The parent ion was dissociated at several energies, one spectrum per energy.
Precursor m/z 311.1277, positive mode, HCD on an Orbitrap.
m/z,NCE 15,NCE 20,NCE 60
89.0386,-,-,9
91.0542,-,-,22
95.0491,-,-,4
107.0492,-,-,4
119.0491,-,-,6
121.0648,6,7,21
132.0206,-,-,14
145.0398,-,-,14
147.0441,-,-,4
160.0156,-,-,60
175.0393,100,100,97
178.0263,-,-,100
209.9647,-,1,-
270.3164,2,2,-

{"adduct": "[M+H]+", "fragments": "175.0393 C10H7O3+, 160.0156 C9H4O3+, 132.0206 C8H4O2+, 121.0648 C8H9O+, 91.0542 C7H7+", "formula": "C19H18O4", "np_class": "Shikimates and Phenylpropanoids; Flavonoids", "smiles": "COc1c(C(=O)CC(OC)c2ccccc2)ccc2occc12", "name": "Ovalitenin B"}
